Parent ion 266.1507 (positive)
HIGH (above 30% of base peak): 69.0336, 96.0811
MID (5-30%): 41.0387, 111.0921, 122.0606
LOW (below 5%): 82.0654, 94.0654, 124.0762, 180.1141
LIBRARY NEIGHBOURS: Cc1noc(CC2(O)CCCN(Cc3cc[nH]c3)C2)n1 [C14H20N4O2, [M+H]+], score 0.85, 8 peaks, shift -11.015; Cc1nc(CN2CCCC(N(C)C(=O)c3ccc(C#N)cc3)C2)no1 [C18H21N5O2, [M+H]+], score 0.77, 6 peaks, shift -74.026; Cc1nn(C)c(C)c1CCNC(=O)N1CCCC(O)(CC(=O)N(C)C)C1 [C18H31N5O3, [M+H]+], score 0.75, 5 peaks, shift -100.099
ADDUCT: [M+H]+
NEUTRAL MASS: 265.1426
CANDIDATE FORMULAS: C13H19N3O3 (+2.9 ppm), C11H24NO4P (-3.3 ppm), C11H21F2N3S (+3.8 ppm); 5 CHNOPSFCl formulas within 5 ppm
FORMULA: C13H19N3O3
FRAGMENTS: 111.0921 C6H11N2+, 96.0811 C6H10N+, 69.0336 C4H5O+
GROUPS: amide, alcohol, piperidine
SMILES: c1(C)noc(CC2(O)CCCN(C(=O)C3CC3)C2)n1
INSTRUMENT: Orbitrap ID-X
COLLISION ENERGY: NCE 60
